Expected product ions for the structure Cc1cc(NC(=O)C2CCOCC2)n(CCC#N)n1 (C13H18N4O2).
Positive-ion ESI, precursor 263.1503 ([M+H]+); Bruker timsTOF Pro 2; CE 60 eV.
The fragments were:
65.0392 , 3 / 67.0545 , 10 / 81.0446 , 37 / 83.0474 , 5 / 83.0605 , 9 / 93.0447 , 5 / 96.0554 , 14 / 97.0634 , 29
98.0713 , 100 / 110.0716 , 72 / 123.0664 , 3 / 134.0709 , 5
CCS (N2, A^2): 162.6
